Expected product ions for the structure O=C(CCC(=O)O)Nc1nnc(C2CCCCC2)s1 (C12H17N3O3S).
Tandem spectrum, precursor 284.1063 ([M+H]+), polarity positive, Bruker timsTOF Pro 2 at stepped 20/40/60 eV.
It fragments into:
75.0012 (9), 102.0124 (7, C2H4N3S+), 139.0216 (23), 184.0908 (100, C8H14N3S+), 186.0871 (6), 244.0792 (7), 266.0958 (36, C12H16N3O2S+), 284.1069 (62, C12H18N3O3S+)
Ion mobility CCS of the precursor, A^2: 166.1
